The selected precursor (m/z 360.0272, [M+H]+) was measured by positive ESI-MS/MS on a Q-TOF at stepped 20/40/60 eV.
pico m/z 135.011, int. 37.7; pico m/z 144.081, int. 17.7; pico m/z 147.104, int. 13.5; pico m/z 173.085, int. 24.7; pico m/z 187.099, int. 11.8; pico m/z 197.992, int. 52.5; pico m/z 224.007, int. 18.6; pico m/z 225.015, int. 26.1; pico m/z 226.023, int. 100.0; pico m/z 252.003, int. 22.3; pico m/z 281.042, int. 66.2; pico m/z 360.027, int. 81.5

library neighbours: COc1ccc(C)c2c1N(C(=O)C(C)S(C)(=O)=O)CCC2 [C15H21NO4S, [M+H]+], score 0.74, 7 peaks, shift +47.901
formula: C14H18BrNO3S
fragments: 281.042 C13H16BrNO+, 252.003 C11H11BrNO+, 226.023 C10H13BrN+, 224.007 C10H11BrN+, 197.992 C8H9BrN+, 173.085 C11H11NO+, 144.081 C10H10N+, 135.011 C4H7O3S+
smiles: Cc1c(Br)ccc2c1N(C(=O)C(C)S(C)(=O)=O)CCC2
